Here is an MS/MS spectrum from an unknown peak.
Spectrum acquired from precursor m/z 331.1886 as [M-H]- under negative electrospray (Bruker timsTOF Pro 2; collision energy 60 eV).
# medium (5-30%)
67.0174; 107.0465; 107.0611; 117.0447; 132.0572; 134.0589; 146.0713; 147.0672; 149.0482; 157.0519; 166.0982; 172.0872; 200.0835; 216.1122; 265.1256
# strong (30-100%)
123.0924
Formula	C16H24N6O2
Smiles	COC1CC(c2nncn2C)N(C(=O)c2cc(C(C)(C)C)n[nH]2)C1
